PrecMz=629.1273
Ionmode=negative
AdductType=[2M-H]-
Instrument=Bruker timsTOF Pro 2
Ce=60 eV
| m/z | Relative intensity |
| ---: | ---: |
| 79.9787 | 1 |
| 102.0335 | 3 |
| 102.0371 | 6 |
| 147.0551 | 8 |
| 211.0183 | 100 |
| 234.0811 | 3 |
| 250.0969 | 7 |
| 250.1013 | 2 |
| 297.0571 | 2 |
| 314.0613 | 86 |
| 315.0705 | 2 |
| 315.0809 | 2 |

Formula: C15H13N3O3S
Rdbe: 11
Smiles: Cc1ccc(NC(=O)c2cccc(C#N)c2)cc1S(N)(=O)=O
